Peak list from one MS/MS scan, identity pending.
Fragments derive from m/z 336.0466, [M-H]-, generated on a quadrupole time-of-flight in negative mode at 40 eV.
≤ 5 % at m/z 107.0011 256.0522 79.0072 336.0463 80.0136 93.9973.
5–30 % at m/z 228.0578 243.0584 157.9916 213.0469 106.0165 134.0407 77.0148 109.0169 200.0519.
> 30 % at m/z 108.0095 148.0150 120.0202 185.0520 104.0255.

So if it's [M-H]-, the molecule itself is 336.0466 + 1.0073 = 337.0539 Da.
96 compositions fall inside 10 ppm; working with C14H12FN3O4S (+1.8 ppm; RDBE 10).
Assign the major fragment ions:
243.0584 C13H8FN2O2-, loss of CH3NO2S
213.0469 C12H6FN2O-, loss of C2H5NO3S
157.9916 C5H4NO3S-, loss of C9H7FN2O
93.9973 CH4NO2S-, loss of C13H7FN2O2
Confirmed: CNS(=O)(=O)c1cc(-c2nc(Cc3ccc(F)cc3)no2)co1 (C14H12FN3O4S).
